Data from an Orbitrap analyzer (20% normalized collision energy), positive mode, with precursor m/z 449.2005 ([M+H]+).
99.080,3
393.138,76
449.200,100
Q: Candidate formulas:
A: C25H28N4O2S (-0.2 ppm), C19H34Cl2N6S (-2.3 ppm), C14H31ClF2N8O2S (-3.4 ppm); 95 CHNOPSFCl formulas within 5 ppm
Q: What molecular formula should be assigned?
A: C25H28N4O2S
Q: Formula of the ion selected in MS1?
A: C25H29N4O2S+
Q: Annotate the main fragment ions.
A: 393.138 C21H21N4O2S+
Q: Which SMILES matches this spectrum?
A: COc1ccc(-n2c(C(C)(C)C)csc2=Nc2c(C)n(C)n(-c3ccccc3)c2=O)cc1
